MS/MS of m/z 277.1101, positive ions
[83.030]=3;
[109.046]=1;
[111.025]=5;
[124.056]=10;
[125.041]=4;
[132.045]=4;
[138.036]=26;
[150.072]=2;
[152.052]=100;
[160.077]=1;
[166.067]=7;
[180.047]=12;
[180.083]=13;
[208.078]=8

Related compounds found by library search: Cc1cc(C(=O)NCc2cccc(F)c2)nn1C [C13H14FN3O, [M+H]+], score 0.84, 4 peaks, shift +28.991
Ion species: [M+H]+
Formulas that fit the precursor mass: C13H13FN4O2 (+2.1 ppm), C13H22ClO2P (-6.4 ppm), C8H13F5N4O (+6.8 ppm), C14H22Cl2O (-7.1 ppm); 26 CHNOPSFCl formulas within 10 ppm
What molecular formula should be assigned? C13H13FN4O2
Annotate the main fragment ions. 180.083 C10H11FNO+; 152.052 C8H7FNO+; 138.036 C7H5FNO+
Putative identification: 1-(5-fluoro-3,4-dihydro-2H-1,4-benzoxazin-4-yl)-3-(1H-1,2,3-triazol-1-yl)propan-1-one
Suggested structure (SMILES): C(Cn1ccnn1)C(=O)N1CCOc2cccc(F)c21
Which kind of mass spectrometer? Bruker timsTOF Pro 2
Which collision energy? 40 eV
Collision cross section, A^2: 162.7
